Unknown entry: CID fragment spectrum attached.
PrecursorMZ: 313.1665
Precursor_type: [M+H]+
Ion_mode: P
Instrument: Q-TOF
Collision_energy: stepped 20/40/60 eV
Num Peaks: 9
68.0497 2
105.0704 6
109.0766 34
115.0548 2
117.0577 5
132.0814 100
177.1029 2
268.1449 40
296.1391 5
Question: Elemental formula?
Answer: C17H20N4O2
Question: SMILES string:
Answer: Cc1n[nH]c(C)c1CC(=O)N1CCc2ccccc2C1C(N)=O
